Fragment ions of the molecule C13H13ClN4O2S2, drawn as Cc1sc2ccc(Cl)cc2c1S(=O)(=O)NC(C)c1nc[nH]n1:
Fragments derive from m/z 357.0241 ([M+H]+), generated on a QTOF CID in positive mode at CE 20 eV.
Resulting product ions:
peak_mz  RelativeIntensity
357.025  40
339.014  4
313.982  3
244.950  52
196.983  9
180.988  16
175.030  11
159.034  3
96.056  100
CCS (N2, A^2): 179.9
